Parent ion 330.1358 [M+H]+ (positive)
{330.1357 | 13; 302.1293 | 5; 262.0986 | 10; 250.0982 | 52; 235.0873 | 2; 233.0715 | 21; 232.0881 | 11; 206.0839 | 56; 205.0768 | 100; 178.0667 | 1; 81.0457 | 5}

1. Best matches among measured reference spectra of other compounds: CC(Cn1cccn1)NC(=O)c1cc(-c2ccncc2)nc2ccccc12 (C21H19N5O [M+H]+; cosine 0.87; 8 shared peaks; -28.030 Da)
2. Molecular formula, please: C19H15N5O
3. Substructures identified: amide, benzene ring, pyridine, pyrazole
4. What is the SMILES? O=C(NCc1cc[nH]n1)c1cc(-c2ccncc2)nc2ccccc12
5. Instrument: Bruker timsTOF Pro 2
6. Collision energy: 40 eV
7. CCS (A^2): 188.7
